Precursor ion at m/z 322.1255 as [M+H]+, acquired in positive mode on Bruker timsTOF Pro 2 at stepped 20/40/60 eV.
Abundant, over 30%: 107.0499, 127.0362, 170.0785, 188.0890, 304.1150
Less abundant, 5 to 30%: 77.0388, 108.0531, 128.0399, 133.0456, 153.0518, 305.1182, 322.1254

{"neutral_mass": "321.1176", "candidate_formulas": "C17H17F2NO3 (+1.8 ppm), C7H18F3N7O2S (-3.9 ppm), C15H17ClFN5 (+8.0 ppm); 46 CHNOPSFCl formulas within 10 ppm", "formula": "C17H17F2NO3", "groups": "amide, phenol, alcohol, benzene ring, aryl fluoride", "name": "N-[3-(2,4-difluorophenyl)-2-hydroxypropyl]-2-(3-hydroxyphenyl)acetamide", "smiles": "c1(CC(=O)NCC(O)Cc2ccc(F)cc2F)cccc(O)c1"}
